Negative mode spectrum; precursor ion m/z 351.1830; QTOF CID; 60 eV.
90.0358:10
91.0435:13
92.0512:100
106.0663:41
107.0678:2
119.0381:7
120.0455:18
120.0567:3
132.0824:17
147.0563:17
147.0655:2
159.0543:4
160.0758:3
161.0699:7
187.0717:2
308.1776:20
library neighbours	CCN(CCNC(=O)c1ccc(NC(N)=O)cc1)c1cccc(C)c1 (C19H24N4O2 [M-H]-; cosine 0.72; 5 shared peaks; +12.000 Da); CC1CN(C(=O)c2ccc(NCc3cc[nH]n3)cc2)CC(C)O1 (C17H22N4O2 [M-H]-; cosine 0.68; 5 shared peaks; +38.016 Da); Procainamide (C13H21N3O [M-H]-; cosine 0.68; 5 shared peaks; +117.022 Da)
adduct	[M-H]-
neutral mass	352.1899
candidate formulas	C20H24N4O2 (+1.0 ppm), C18H29N2O3P (-3.7 ppm), C13H29FN6S2 (+6.7 ppm); 40 CHNOPSFCl formulas within 10 ppm
formula	C20H24N4O2
precursor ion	C20H23N4O2-
fragments	308.1776 C19H22N3O-; 106.0663 C7H8N-; 92.0512 C6H6N-
smiles	C1C(C)N(c2cccc(C)c2)CCN1C(=O)c1ccc(NC(N)=O)cc1
